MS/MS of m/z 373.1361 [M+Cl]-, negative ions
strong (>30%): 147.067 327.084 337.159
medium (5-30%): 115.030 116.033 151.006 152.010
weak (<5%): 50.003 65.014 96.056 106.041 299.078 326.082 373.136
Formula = C15H20F2N6O
Smiles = O=C(Nc1ccnc2cc(C)nn12)NC1CCN(CC(F)F)CC1
Instrument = Orbitrap ID-X
Collision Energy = merged NCE 15/20/60
